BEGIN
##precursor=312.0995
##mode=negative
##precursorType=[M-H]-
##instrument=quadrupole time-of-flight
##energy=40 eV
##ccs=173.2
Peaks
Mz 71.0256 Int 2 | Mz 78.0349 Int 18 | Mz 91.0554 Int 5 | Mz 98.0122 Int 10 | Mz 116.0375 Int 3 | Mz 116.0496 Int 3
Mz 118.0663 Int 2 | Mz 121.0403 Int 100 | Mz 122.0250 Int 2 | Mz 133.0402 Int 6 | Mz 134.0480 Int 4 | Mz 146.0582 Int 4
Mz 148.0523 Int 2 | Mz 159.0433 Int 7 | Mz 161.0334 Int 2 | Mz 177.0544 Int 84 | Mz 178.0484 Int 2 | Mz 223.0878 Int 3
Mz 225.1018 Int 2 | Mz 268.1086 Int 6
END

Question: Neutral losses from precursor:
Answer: CO2 (carbon dioxide) to 268.1086
Question: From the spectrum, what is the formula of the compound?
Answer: C16H15N3O4
Question: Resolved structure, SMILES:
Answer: NC(=O)C(Cc1ccccc1)NC(=O)c1ccnc(C(=O)O)c1
Question: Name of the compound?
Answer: 4-[(1-carbamoyl-2-phenylethyl)carbamoyl]pyridine-2-carboxylic acid
